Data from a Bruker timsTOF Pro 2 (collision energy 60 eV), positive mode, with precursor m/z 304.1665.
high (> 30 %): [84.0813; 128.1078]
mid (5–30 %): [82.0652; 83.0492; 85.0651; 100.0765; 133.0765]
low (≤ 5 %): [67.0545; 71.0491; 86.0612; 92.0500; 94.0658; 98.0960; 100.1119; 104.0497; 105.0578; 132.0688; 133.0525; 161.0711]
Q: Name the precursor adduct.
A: [M+H]+
Q: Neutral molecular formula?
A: C16H21N3O3
Q: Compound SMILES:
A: c12ccccc1N(C(=O)CN(C)CC1CCCO1)CC(=O)N2
Q: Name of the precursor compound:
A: 4-{2-[methyl({[(2S)-oxolan-2-yl]methyl})amino]acetyl}-1,2,3,4-tetrahydroquinoxalin-2-one
